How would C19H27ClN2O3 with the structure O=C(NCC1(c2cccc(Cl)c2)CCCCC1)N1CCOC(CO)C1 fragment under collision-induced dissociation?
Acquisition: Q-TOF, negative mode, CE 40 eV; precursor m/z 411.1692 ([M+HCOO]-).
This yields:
m/z (Th)  rel. int.
193.0793  999
86.0593  274
80.0495  250
365.1624  202
116.0706  65
96.0438  62
194.1814  27
